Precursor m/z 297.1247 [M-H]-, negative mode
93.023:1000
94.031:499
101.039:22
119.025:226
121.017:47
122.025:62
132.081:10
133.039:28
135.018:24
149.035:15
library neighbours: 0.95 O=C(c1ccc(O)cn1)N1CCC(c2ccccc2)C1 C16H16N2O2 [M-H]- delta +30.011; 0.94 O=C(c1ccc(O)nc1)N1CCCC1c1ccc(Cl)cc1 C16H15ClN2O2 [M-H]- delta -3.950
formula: C17H18N2O3
precursor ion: C17H17N2O3-
smiles: CC1CN(C(=O)c2ccc(O)nc2)C(c2ccccc2)CO1
instrument: Bruker timsTOF Pro 2
collision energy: 60 eV
ccs: 176.1
